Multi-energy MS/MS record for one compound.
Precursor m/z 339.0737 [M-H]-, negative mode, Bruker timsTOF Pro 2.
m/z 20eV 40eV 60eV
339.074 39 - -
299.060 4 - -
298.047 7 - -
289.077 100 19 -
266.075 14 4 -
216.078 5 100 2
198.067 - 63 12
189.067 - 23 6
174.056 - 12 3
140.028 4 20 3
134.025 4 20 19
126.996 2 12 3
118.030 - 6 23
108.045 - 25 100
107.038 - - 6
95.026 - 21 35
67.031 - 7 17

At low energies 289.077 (C13H13N4O2S-) dominates the spectrum; 108.045 (C6H6NO-) does so at high energies.
1. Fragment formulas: 289.077 C13H13N4O2S-, 189.067 C10H9N2O2-, 174.056 C10H8NO2-, 140.028 C5H6N3S-, 134.025 C7H4NO2-, 118.030 C7H4NO-, 108.045 C6H6NO-
2. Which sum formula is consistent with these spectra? C14H14F2N4O2S
3. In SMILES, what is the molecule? Cc1nsc(NC2CCN(c3ccccc3OC(F)F)C2=O)n1
